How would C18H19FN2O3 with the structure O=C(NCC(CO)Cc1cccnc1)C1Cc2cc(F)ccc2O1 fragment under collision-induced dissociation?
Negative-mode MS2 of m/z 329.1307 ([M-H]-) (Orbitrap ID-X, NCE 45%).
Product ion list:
moz:41.998 | int:30 / moz:55.019 | int:24 / moz:72.045 | int:44 / moz:118.066 | int:41 / moz:134.061 | int:21 / moz:135.025 | int:71 / moz:137.041 | int:999 / moz:162.036 | int:140 / moz:163.020 | int:55 / moz:165.036 | int:27 / moz:180.047 | int:68
